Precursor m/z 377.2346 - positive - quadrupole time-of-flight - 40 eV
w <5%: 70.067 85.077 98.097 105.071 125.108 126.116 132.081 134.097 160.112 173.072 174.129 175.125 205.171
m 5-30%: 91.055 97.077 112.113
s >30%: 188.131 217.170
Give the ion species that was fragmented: [M+H]+
Assigned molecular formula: C23H28N4O
Assigned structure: CCC1CN(CCc2nc3ccccc3c(=O)[nH]2)CCN1Cc1ccccc1
What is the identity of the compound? 2-[2-(4-benzyl-3-ethylpiperazin-1-yl)ethyl]-3,4-dihydroquinazolin-4-one
